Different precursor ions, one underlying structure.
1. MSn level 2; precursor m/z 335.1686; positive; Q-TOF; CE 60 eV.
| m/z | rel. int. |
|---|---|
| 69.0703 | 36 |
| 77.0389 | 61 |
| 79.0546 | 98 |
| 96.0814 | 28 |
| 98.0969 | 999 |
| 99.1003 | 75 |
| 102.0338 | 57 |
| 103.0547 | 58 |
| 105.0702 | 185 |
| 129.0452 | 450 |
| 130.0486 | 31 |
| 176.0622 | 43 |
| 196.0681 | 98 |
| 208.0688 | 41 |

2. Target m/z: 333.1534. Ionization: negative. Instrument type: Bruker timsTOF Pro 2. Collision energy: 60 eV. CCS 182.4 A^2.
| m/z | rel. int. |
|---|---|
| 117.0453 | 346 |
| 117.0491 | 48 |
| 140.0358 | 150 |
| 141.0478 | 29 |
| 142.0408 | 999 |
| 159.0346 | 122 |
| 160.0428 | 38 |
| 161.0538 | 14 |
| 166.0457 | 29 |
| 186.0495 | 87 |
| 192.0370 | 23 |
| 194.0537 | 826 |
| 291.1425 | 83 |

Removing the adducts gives 334.1613 from 335.1686 as [M+H]+; 334.1607 from 333.1534 as [M-H]-.
Q: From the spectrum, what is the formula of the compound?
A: C17H20F2N4O
Q: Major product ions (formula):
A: from the [M+H]+ precursor, 196.0681 C9H8F2N3+; 129.0452 C8H5N2+; 98.0969 C6H12N+; 79.0546 C6H7+; 77.0389 C6H5+
Q: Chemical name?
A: 1-[4-({[2-(difluoromethyl)quinazolin-4-yl]amino}methyl)piperidin-1-yl]ethan-1-one
Q: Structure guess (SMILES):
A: CC(=O)N1CCC(CNc2nc(C(F)F)nc3ccccc23)CC1
